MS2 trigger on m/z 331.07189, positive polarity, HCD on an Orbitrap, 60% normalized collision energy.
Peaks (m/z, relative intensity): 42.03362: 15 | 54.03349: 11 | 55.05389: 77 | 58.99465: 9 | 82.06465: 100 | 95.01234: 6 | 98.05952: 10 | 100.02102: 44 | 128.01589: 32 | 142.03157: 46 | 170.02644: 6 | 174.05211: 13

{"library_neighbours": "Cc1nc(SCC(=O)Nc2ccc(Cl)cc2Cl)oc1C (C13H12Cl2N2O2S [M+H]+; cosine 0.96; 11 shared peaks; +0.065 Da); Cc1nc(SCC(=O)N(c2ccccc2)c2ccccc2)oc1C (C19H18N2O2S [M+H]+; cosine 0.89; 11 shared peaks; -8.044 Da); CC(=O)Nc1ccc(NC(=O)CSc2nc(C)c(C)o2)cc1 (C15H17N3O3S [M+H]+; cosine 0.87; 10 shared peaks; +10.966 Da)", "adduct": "[M+H]+", "neutral_mass": "330.0650", "formula": "C14H13F3N2O2S", "groups": "amide, thioether, benzene ring, trifluoromethyl", "smiles": "Cc1nc(SCC(=O)Nc2cccc(C(F)(F)F)c2)oc1C"}
